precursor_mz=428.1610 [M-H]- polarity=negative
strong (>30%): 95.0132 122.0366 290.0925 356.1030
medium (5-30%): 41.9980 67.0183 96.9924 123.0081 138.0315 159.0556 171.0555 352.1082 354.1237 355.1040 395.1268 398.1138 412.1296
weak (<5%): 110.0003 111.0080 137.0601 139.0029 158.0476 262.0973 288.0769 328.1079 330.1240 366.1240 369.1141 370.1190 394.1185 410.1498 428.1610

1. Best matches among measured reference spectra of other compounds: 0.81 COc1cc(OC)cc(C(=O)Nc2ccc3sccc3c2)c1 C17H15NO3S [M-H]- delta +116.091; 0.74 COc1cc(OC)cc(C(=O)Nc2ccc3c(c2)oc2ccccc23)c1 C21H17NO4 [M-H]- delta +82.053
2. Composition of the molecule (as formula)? C25H23N3O4
3. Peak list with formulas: 398.1138 C23H16N3O4-; 290.0925 C17H12N3O2-; 159.0556 C9H7N2O-
4. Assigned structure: COc1cc(OC)cc(C(=O)Nc2ccc(-n3c(C)nc4ccccc4c3=O)cc2C)c1
5. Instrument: Orbitrap ID-X
6. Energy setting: NCE 60%
